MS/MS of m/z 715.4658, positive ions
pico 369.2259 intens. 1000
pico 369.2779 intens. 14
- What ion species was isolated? [2M+Na]+
- State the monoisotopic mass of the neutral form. 346.2369
- Which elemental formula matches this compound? C19H30N4O2
- Major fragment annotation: 369.2259 C19H30N4NaO2+
- Instrument: Bruker timsTOF Pro 2
- Energy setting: 60 eV
- CCS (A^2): 260.4
